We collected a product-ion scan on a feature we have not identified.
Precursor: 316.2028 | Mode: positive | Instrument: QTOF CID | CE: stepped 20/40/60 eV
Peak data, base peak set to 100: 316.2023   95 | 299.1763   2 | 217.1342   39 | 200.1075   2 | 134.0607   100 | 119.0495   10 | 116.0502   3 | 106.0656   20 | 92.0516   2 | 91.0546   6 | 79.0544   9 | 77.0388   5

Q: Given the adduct [M+H]+, what is the neutral mass? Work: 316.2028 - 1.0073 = 315.1955 Da.
18 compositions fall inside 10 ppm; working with C18H25N3O2 (+2.7 ppm; RDBE 8).
Going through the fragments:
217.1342 C13H17N2O+, loss of C5H9NO
134.0607 C8H8NO+, loss of C10H18N2O
119.0495 C8H7O+, loss of C10H19N3O
106.0656 C7H8N+, loss of C11H18N2O2
91.0546 C7H7+, loss of C11H19N3O2; benzyl/tropylium
79.0544 C6H7+, loss of C12H19N3O2
77.0388 C6H5+, loss of C12H21N3O2; phenyl
Fragment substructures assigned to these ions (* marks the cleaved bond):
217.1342 *C1CCCN(Cc2cccc(C(N)=O)c2)C1
134.0607 *Cc1cccc(C(N)=O)c1
119.0495 *Cc1cccc(C(*)=O)c1
91.0546 *Cc1cccc(*)c1
The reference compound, C1C(N2CCCCC2=O)CCCN1Cc1cccc(C(N)=O)c1, has the formula C18H25N3O2.
Other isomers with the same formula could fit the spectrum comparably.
